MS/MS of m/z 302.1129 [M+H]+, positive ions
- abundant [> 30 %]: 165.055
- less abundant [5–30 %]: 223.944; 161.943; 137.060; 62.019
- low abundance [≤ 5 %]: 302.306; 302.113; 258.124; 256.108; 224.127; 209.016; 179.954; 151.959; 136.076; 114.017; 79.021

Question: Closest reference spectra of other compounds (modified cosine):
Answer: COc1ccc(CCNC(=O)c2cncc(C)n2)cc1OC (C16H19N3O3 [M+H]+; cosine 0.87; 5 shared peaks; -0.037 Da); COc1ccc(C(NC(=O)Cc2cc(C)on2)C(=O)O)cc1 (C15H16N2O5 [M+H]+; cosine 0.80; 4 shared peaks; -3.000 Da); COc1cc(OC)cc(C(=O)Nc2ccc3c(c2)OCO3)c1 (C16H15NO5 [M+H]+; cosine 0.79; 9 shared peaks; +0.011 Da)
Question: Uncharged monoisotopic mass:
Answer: 301.1063
Question: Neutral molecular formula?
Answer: C15H15N3O4
Question: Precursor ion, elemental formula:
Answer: C15H16N3O4+
Question: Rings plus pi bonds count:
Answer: 10
Question: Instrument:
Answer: Orbitrap ID-X
Question: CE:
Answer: NCE 20
